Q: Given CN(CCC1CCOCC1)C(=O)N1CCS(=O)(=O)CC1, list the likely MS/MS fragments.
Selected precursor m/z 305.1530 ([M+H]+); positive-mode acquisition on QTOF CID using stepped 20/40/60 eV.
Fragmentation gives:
> 30 % | 113.0971 [C7H13O+]	170.1184 [C9H16NO2+]
5–30 % | 93.0709 [C7H9+]	95.0867 [C7H11+]	96.0818 [C6H10N+]	111.0812 [C7H11O+]	124.1129 [C8H14N+]	162.0227 [C5H8NO3S+]	305.1533 [C13H25N2O4S+]
≤ 5 % | 72.0454 [C3H6NO+]	83.0860 [C6H11+]	91.0551	133.9912 [C3H4NO3S+]	140.1079 [C8H14NO+]	142.1233 [C8H16NO+]	152.1083 [C9H14NO+]
